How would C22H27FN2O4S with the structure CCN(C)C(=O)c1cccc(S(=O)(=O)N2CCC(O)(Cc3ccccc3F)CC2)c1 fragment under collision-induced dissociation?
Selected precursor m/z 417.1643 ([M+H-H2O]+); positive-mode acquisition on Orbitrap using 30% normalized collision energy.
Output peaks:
58.065|31 C3H8N+, 82.065|45 C5H8N+,
147.060|94 C10H8F+, 162.091|221 C10H12NO+,
175.092|166 C12H12F+, 176.087|23 C11H11FN+,
190.102|41 C12H13FN+, 244.064|135,
255.080|999 C11H15N2O3S+, 417.165|25 C22H26FN2O3S+
